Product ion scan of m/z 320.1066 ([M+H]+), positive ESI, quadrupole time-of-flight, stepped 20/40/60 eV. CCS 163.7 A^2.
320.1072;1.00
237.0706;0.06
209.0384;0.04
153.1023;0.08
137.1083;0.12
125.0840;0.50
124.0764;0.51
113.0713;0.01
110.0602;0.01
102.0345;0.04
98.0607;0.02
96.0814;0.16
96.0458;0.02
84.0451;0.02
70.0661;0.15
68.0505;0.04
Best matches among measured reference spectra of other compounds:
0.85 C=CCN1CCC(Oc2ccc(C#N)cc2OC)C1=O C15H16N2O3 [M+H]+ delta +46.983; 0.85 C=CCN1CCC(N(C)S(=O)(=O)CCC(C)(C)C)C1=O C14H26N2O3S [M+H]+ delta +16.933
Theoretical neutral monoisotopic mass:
319.0991
What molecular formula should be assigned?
C15H17N3O3S
Major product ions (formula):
125.0840 C7H11NO+, 124.0764 C7H10NO+, 96.0814 C6H10N+
Which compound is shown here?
2-cyano-N-methyl-N-[2-oxo-1-(prop-2-en-1-yl)pyrrolidin-3-yl]benzene-1-sulfonamide
Structural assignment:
C=CCN1CCC(N(C)S(=O)(=O)c2ccccc2C#N)C1=O
